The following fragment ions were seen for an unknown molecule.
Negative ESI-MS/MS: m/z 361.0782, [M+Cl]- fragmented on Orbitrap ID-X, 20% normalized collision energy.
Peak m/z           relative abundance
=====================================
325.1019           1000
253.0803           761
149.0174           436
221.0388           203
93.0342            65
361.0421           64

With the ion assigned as [M+Cl]-, the free molecule has mass 361.0782 - 34.9694 = 326.1088.
Within 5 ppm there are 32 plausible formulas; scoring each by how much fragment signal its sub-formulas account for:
C18H18N2O2S -0.3 ppm, 100%
C12H17F3N2O5 -0.5 ppm, 100%
C17H20ClFO3 +0.9 ppm, 100%
NOTE: C18H18N2O2S and C12H17F3N2O5 tie on coverage -> reporting C18H18N2O2S (-0.3 ppm, RDBE 11)
Formulas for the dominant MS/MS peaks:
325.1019 C18H17N2O2S-, loss of hydrogen chloride (ClH)
253.0803 C15H13N2S-, loss of C3H5ClO2
221.0388 C10H9N2O2S-, loss of C8H9Cl
149.0174 C7H5N2S-, loss of C11H13ClO2
Record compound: 3-(2-[(2-Phenylethyl)thio]-1H-benzimidazol-1-yl)propanoic acid [C18H18N2O2S] O=C(O)CCn1c(SCCc2ccccc2)nc2ccccc21
